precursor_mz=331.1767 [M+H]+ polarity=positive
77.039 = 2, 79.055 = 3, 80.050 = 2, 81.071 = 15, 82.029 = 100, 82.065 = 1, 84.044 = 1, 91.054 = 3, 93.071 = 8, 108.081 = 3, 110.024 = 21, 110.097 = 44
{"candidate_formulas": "C17H22N4O3 (+0.7 ppm), C13H26F3N2O2P (+3.1 ppm), C14H29ClF2N2S (-4.2 ppm); 40 CHNOPSFCl formulas within 10 ppm", "formula": "C17H22N4O3", "fragments": "110.097 C7H12N+, 110.024 C5H4NO2+, 108.081 C7H10N+, 93.071 C7H9+, 91.054 C7H7+, 82.029 C4H4NO+, 81.071 C6H9+, 79.055 C6H7+", "smiles": "Cc1nocc1C(=O)N1CC2CCCC2(c2nc(C(C)C)no2)C1", "instrument": "Bruker timsTOF Pro 2", "collision_energy": "60 eV", "ccs": "174.9"}
